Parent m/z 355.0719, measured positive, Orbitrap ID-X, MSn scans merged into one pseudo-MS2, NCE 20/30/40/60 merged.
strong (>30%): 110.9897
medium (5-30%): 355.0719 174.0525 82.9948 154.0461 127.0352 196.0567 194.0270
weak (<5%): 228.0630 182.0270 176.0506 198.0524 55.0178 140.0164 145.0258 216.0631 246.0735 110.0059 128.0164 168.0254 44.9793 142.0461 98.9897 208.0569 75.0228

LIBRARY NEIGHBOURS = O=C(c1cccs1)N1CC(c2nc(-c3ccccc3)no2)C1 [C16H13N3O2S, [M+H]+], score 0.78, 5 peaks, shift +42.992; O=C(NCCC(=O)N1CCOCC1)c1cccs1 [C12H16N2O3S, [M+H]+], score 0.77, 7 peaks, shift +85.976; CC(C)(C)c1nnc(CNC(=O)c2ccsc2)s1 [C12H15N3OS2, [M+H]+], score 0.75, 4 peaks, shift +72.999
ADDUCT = [M+H]+
NEUTRAL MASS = 354.0650
CANDIDATE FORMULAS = C16H13F3N2O2S (-1.0 ppm), C10H12F6N2O5 (-1.2 ppm), C10H16Cl2F4N4O (+2.5 ppm), C12H20FN2O3PS2 (+2.6 ppm), C14H20Cl2O6 (+2.6 ppm); 72 CHNOPSFCl formulas within 5 ppm
FORMULA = C16H13F3N2O2S
GROUPS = amide, benzene ring, thiophene, trifluoromethyl
SMILES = O=C(Nc1ccccc1C(F)(F)F)C1CN(C(=O)c2cccs2)C1
